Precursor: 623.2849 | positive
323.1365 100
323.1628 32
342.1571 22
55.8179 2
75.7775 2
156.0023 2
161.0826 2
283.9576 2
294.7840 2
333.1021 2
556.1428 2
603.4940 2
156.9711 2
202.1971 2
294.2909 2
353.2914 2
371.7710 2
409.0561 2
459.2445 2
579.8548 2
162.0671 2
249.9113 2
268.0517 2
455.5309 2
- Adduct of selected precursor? [2M+Na]+
- State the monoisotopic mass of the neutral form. 300.1474
- Which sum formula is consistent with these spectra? C17H20N2O3
- Elemental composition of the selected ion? C34H40N4NaO6+
- Major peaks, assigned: 323.1365 C17H20N2NaO3+
- MS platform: Bruker timsTOF Pro 2
- Which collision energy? stepped 20/40/60 eV
- CCS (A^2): 254.4
